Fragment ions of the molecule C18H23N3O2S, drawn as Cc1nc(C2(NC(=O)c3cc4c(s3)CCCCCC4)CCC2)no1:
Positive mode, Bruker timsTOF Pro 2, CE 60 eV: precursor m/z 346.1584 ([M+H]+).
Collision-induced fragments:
strong (>30%): 193.069 [C11H13OS+]
medium (5-30%): 79.055 91.055 97.011 [C5H5S+] 111.027 [C6H7S+] 117.071 123.027 [C7H7S+] 125.007 [C6H5OS+] 131.086 137.006 [C7H5OS+] 195.066
weak (<5%): 77.039 109.012 [C6H5S+] 116.063 135.027 [C8H7S+] 136.034 [C8H8S+] 137.043 [C8H9S+] 139.022 [C7H7OS+] 151.022 [C8H7OS+] 151.059 [C9H11S+]
Ion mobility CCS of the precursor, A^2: 186.8
